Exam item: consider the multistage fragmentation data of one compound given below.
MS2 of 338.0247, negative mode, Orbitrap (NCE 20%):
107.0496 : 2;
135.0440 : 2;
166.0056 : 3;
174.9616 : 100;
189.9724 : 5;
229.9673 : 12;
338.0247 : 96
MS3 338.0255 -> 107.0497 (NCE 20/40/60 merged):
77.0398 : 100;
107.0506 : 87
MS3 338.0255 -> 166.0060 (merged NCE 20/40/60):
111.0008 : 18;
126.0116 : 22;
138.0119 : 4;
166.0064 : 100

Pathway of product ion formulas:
C15H13ClNO4S- -(C8H6ClNO3S)-> C7H7O-
Question: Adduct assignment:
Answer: [M-H]-
Question: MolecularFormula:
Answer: C15H14ClNO4S
Question: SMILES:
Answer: O=C(CNS(=O)(=O)c1ccc(Cl)cc1)OCc1ccccc1
